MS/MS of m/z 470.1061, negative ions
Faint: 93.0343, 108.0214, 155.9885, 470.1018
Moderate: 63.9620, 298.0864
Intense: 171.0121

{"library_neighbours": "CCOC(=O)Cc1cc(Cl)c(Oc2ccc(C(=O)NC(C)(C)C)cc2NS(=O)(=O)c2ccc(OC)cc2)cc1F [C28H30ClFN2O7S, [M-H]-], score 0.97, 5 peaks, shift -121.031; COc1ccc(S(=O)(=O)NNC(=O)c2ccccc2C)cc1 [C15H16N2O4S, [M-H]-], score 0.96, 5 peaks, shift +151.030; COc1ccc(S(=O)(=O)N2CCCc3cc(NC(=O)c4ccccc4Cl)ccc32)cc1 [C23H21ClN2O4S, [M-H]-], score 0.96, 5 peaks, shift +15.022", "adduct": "[M-H]-", "formula": "C27H21NO5S", "smiles": "COc1ccc(S(=O)(=O)Nc2cc(-c3c(O)ccc4ccccc34)c(O)c3ccccc23)cc1", "instrument": "Orbitrap ID-X", "collision_energy": "stepped or merged NCE 15/20/60"}
